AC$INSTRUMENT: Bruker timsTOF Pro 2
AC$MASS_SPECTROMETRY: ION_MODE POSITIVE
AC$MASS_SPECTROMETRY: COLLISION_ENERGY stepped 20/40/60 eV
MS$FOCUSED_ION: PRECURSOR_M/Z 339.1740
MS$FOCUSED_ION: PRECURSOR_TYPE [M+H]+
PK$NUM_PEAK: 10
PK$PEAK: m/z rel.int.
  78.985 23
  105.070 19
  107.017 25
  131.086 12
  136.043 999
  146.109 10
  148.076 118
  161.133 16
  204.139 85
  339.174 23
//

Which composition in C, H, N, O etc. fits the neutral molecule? C17H26N2O3S. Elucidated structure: O=S1(=O)CCN(C(=O)NCCc2ccc(C(C)(C)C)cc2)CC1.
